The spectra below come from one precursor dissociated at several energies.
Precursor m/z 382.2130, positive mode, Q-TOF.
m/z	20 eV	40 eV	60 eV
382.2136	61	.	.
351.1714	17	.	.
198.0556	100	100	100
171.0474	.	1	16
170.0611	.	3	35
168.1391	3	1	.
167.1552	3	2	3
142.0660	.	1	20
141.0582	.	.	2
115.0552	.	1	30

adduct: [M+H]+
formula: C22H27N3O3
smiles: CNC(=O)CC1(CNC(=O)c2ccccc2Oc2cccnc2)CCCCC1
